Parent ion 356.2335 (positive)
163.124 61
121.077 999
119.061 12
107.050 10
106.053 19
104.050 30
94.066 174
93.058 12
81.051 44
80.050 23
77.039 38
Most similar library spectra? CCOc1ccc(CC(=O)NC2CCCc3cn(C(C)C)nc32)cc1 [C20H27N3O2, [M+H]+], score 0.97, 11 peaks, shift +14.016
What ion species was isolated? [M+H]+
Molecular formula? C21H29N3O2
What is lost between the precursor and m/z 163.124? C11H15NO2
Characteristic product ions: 77.039 = phenyl
Resolved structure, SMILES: CC(C)Oc1cccc(CC(=O)NC2CCCc3cn(C(C)C)nc32)c1
Which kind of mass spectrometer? Bruker timsTOF Pro 2
Energy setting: 60 eV
Collision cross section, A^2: 193.8
